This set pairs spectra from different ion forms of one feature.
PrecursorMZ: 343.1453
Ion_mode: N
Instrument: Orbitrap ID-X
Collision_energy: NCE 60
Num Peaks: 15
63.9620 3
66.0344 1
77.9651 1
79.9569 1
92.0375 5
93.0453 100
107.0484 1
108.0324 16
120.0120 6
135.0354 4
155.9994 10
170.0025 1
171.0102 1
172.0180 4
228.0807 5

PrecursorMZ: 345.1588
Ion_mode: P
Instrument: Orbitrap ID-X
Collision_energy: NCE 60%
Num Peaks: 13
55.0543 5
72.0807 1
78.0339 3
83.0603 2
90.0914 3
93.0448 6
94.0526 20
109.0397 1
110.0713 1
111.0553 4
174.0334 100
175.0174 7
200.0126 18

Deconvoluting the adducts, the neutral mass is 344.1526 from 343.1453 as [M-H]-; 344.1515 from 345.1588 as [M+H]+.
{"formula": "C14H24N4O4S", "fragments": "from the [M+H]+ precursor, 200.0126 C6H6N3O3S+; 174.0334 C5H8N3O2S+; 94.0526 C5H6N2+; 93.0448 C5H5N2+; 55.0543 C4H7+", "smiles": "CCC(CO)NC(=O)Nc1ccc(S(=O)(=O)NC(C)(C)C)cn1", "name": "1-[5-(tert-butylsulfamoyl)pyridin-2-yl]-3-[(2R)-1-hydroxybutan-2-yl]urea"}
